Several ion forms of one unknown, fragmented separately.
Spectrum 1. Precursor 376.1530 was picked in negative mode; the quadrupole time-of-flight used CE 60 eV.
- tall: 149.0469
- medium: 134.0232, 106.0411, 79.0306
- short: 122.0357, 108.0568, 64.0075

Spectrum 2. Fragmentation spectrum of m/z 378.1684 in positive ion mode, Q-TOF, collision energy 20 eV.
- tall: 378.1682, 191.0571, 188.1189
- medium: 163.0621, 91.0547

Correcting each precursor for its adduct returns 377.1603 from 376.1530 as [M-H]-, 377.1611 from 378.1684 as [M+H]+.
Question: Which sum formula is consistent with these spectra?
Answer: C19H19N7O2
Question: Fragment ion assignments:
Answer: from the [M+H]+ precursor, 191.0571 C8H7N4O2+; 188.1189 C11H14N3+; 163.0621 C7H7N4O+; 91.0547 C7H7+
Question: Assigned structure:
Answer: c1c(C)nn(Cc2ccccc2)c1NC(=O)Cn1cnc2c(cnn2C)c1=O
